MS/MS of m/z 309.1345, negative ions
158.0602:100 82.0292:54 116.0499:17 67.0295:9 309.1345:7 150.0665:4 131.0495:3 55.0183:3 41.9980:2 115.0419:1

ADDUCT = [M-H]-
NEUTRAL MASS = 310.1430
FORMULA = C17H18N4O2
FRAGMENTS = 158.0602 C10H8NO-, 150.0665 C7H8N3O-, 116.0499 C8H6N-, 82.0292 C4H4NO-, 67.0295 C3H3N2-
SMILES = Cc1onc(-c2ccccc2)c1C(=O)NCCCn1ccnc1
INSTRUMENT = Orbitrap ID-X
COLLISION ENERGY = NCE 30
